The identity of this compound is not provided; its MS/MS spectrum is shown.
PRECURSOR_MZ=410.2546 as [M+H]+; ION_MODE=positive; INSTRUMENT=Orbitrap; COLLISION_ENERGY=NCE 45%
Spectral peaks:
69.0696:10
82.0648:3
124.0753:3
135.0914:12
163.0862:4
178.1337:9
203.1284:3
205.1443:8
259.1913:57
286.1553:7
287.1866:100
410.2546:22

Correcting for [M+H]+, the parent compound comes out at 410.2546 - 1.0073 = 409.2473 Da.
20 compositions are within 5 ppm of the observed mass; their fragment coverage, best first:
C23H31N5O2 -1.1 ppm, 100%
C20H32FN5O3 -3.9 ppm, 100%
C18H32ClN9 +1.0 ppm, 96%
C14H33FN9O2P -1.4 ppm, 93%
C17H37Cl2N7 -3.5 ppm, 57%
Parsimony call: C23H31N5O2 (-1.1 ppm, RDBE 11) beats C20H32FN5O3, which covers the fragments equally but needs more heteroatom kinds.
Breaking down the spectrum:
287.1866 C16H23N4O+, loss of C7H9NO
259.1913 C15H23N4+, loss of C8H9NO2
205.1443 C11H17N4+, loss of C12H15NO2
178.1337 C10H16N3+, loss of C13H16N2O2
69.0696 C5H9+, loss of C18H23N5O2
Substructure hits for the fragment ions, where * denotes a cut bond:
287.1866 *C(=O)C1CCN(c2cnc(N3CCCCCC3)nc2)CC1
259.1913 *C1CCN(c2cnc(N3CCCCCC3)nc2)CC1
178.1337 *c1cnc(N2CCCCCC2)nc1
The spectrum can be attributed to 1-[2-(AZEPAN-1-YL)PYRIMIDIN-5-YL]-N-(2-METHOXYPHENYL)PIPERIDINE-4-CARBOXAMIDE, C23H31N5O2, COc1ccccc1NC(=O)C1CCN(c2cnc(N3CCCCCC3)nc2)CC1.
